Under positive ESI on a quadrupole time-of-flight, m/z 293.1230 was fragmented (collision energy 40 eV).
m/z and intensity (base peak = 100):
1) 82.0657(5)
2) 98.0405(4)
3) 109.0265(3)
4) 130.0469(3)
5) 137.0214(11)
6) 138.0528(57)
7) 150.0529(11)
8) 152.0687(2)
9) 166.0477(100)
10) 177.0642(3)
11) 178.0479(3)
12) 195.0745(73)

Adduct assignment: [M+H]+. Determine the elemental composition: C11H15F3N4O2. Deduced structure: CCc1nc(CN2CC(C(N)=O)C(C(F)(F)F)C2)no1.
